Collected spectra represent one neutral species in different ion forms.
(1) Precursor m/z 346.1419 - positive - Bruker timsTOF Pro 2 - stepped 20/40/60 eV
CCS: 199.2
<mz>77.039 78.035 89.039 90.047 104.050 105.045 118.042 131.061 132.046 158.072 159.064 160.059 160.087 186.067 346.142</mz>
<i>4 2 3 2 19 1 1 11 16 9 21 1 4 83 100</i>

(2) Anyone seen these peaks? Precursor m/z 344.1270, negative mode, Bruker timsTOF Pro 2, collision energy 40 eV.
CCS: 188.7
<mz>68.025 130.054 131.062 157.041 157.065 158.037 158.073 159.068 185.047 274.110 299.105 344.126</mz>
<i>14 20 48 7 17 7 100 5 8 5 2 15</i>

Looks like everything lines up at 345.1346 from 346.1419 as [M+H]+, 345.1343 from 344.1270 as [M-H]- neutral.
formula	C18H15N7O
fragments	from the [M-H]- precursor, 185.047 C9H5N4O-; 159.068 C8H7N4-; 158.073 C9H8N3-; 157.041 C9H5N2O-; 68.025 C2H2N3-
smiles	Cc1cc(-n2cncn2)ccc1C(=O)Nc1ccc(-n2nccn2)cc1
